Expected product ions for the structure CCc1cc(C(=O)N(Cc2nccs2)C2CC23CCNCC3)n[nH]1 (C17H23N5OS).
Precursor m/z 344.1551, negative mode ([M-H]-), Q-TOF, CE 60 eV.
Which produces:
mz: 65.0149; 65.9981; 80.0377; 80.0401; 83.9932; 95.0611; 118.0417; 122.0484; 123.0562; 133.0268; 133.0641; 145.0381; 149.1126; 162.0674; 162.0718; 163.0330; 176.0194; 186.0664; 187.0629; 218.0482
relative abundance: 12.5; 9.1; 19.5; 5.6; 17.4; 100.0; 6.4; 7.8; 5.0; 7.8; 9.2; 3.5; 4.3; 38.5; 5.8; 3.9; 4.1; 14.0; 3.8; 5.1
assignment: C3HN2-; -; C4H4N2-; -; -; C5H7N2-; C6H4N3-; -; C6H7N2O-; -; -; C8H5N2O-; -; C8H8N3O-; -; C8H7N2S-; -; -; -; -
